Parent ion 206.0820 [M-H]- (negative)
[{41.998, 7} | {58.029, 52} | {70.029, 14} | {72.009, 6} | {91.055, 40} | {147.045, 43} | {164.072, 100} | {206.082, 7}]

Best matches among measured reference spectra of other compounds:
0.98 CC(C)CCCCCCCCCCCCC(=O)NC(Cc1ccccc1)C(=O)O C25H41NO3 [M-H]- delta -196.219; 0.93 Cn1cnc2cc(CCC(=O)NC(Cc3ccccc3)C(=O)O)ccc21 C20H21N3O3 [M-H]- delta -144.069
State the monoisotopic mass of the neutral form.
207.0895
Which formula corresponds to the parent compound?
C11H13NO3
Note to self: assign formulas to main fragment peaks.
164.072 C9H10NO2-, 147.045 C9H7O2-, 91.055 C7H7-, 70.029 C3H4NO-, 58.029 C2H4NO-
Which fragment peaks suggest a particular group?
41.998 = cyanate
NP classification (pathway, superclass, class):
Amino acids and Peptides; Small peptides
Can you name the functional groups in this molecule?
carboxylic acid, amide, benzene ring
Translate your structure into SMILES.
CC(=O)NC(Cc1ccccc1)C(=O)O
Which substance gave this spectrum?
N-Acetyl-DL-phenylalanine
Known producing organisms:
Caenorhabditis elegans
Instrument:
Orbitrap ID-X
Collision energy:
NCE 30%
